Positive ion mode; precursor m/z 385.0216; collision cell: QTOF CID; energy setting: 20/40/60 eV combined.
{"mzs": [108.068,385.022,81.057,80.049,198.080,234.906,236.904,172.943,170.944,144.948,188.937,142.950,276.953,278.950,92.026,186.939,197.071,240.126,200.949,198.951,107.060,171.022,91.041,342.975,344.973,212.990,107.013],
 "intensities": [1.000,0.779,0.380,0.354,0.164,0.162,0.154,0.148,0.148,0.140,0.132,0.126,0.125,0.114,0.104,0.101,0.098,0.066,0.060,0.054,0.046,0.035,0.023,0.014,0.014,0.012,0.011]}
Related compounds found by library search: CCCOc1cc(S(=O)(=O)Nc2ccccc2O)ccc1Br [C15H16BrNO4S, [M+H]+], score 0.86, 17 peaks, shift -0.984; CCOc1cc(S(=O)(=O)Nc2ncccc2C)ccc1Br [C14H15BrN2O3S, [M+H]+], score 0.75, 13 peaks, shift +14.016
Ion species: [M+H]+
Monoisotopic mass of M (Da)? 384.0143
Elemental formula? C15H17BrN2O3S
Translate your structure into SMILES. CCCOc1cc(S(=O)(=O)Nc2cccc(C)n2)ccc1Br
